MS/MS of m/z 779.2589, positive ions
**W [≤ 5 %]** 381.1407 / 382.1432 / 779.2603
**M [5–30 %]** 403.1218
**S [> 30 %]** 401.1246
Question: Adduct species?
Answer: [2M+Na]+
Question: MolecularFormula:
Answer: C19H23ClN2O4
Question: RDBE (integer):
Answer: 9
Question: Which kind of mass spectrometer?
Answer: Bruker timsTOF Pro 2
Question: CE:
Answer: 20 eV
Question: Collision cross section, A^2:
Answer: 251.7
